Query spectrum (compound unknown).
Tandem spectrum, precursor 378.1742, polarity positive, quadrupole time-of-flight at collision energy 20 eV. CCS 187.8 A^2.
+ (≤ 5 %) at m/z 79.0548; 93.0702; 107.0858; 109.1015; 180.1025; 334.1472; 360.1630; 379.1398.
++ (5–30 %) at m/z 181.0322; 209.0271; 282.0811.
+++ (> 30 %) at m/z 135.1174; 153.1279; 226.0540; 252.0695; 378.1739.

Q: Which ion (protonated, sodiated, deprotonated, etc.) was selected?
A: [M+H]+
Q: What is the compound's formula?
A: C20H27NO4S
Q: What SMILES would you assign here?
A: O=C(NC1CCOC2(CCCCC2)C1)C1CCS(=O)(=O)c2ccccc21
Q: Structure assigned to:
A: N-{1-oxaspiro[5.5]undecan-4-yl}-1,1-dioxo-3,4-dihydro-2H-1lambda6-benzothiopyran-4-carboxamide
